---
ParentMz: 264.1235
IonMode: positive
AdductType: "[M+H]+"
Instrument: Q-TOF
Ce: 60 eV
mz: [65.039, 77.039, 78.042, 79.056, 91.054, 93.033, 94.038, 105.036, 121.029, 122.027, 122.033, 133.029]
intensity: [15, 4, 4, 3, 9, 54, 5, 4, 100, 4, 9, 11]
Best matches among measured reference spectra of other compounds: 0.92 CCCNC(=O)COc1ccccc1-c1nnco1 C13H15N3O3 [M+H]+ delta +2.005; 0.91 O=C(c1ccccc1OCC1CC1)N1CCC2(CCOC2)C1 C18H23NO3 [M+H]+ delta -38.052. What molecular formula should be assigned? C14H17NO4. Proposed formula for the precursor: C14H18NO4+. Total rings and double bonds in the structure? 7. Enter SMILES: O=C(O)CCNC(=O)c1ccccc1OCC1CC1.
